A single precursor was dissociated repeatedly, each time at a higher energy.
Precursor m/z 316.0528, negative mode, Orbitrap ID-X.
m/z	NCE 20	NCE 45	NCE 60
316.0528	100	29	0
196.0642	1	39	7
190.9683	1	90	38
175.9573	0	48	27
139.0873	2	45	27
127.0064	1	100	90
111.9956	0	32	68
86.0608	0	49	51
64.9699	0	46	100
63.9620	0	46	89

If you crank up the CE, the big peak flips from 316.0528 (C12H15ClN3O3S-) to 64.9699 (HO2S-).
Fragmented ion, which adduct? [M-H]-
Determine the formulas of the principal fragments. 190.9683 C5H4ClN2O2S-; 175.9573 C5H3ClNO2S-; 139.0873 C7H11N2O-; 111.9956 C5H3ClN-; 86.0608 C4H8NO-; 64.9699 HO2S-; 63.9620 O2S-
Empirical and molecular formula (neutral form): C12H16ClN3O3S
Deduced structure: CCC(=O)N1CCC(NS(=O)(=O)c2cncc(Cl)c2)C1
